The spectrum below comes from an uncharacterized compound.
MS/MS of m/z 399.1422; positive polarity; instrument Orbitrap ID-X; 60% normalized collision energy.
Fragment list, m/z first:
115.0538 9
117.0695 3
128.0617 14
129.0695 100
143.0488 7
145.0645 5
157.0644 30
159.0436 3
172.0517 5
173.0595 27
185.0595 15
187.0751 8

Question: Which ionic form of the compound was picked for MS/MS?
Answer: [M+H]+
Question: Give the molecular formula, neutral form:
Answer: C22H22O7
Question: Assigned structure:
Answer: c12cc3c(cc1C(c1cc(OC)c(OC)c(OC)c1)C1C(=O)OCC1C2)OCO3
Question: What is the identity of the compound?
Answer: Deoxypodophyllotoxin
